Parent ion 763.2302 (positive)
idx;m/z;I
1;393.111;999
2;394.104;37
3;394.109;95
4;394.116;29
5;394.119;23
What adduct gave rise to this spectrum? [2M+Na]+
Anyone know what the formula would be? C17H18N6O2S
Instrument: Bruker timsTOF Pro 2
Which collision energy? 40 eV
